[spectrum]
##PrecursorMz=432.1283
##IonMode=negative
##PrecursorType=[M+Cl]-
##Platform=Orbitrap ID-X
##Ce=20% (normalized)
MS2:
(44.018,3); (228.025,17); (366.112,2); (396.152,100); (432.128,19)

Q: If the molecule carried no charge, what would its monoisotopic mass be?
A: 397.1589
Q: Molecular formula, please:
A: C17H21F6N3O
Q: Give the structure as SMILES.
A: CN(C)C1CCCCC1NC(=O)Nc1cc(C(F)(F)F)cc(C(F)(F)F)c1
